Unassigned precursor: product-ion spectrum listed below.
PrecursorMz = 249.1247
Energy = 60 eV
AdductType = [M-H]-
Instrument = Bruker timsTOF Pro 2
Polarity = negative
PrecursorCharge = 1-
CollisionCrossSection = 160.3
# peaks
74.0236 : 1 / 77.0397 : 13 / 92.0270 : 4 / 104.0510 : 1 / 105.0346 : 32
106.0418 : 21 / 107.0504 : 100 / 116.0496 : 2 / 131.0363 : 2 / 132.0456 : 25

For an [M-H]- ion, the uncharged species has mass 249.1247 + 1.0073 = 250.1320 Da.
Only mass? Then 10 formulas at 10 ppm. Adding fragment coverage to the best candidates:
C13H18N2O3 +0.9 ppm, 97%
C7H19N6O2P +5.1 ppm, 82%
C11H15FN6 -9.0 ppm, 8%
C13H18N2O3 was retained as the molecular formula: +0.9 ppm, RDBE 6, best fragment agreement.
What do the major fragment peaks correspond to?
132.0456 C8H6NO-, loss of C5H11NO2
107.0504 C7H7O-, loss of C6H10N2O2
106.0418 C7H6O-, loss of C6H11N2O2
105.0346 C7H5O-, loss of C6H12N2O2
92.0270 C6H4O-, loss of C7H13N2O2
77.0397 C6H5-, loss of C7H12N2O3
Cleaved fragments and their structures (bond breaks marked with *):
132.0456 *NC(=O)c1cc(C)ccc1*
107.0504 *c1cc(C)ccc1O
106.0418 *c1cc(C)ccc1O
105.0346 *c1cc(C)ccc1O
Here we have 2-[(2-hydroxy-5-methylphenyl)formamido]-N-propylacetamide, C13H18N2O3, whose SMILES is CCCNC(=O)CNC(=O)c1cc(C)ccc1O.
